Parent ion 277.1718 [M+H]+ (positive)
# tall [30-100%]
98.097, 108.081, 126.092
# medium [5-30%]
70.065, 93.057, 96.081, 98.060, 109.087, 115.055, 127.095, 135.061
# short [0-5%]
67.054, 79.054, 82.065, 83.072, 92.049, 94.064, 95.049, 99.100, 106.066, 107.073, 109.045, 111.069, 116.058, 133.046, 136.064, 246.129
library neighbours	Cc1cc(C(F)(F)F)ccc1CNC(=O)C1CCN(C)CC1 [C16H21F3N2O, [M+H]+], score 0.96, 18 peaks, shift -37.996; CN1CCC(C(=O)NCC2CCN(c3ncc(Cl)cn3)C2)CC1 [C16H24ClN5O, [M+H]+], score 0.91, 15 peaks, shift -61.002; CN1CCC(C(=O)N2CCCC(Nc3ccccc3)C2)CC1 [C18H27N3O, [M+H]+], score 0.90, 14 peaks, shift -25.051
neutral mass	276.1638
candidate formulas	C16H21FN2O (+2.7 ppm), C14H26FO2P (-3.3 ppm), C15H26ClFO (-4.0 ppm), C8H20N8O3 (-4.8 ppm), C19H20N2 (+6.8 ppm); 13 CHNOPSFCl formulas within 10 ppm
formula	C16H21FN2O
fragments	135.061 C9H8F+; 126.092 C7H12NO+; 108.081 C7H10N+; 98.097 C6H12N+; 93.057 C6H7N+
groups	amide, tertiary amine, benzene ring, piperidine, aryl fluoride
smiles	c1ccc(C2CC2NC(=O)C2CCN(C)CC2)cc1F
name	N-[(1R,2S)-2-(3-fluorophenyl)cyclopropyl]-1-methylpiperidine-4-carboxamide
instrument	Bruker timsTOF Pro 2
collision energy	40 eV
ccs	171.5
